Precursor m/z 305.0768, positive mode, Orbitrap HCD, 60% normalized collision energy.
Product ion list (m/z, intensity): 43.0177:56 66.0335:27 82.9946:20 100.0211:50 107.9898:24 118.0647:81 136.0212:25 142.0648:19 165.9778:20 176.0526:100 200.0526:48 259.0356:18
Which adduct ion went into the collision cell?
[M+H]+
Neutral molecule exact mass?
304.0704
m/z 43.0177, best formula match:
C2H3O+
Anyone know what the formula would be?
C15H16N2OS2
rdbe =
9
Compound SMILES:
S=c1nc(SCC)c(C(C)=O)c(C)n1-c1ccccc1
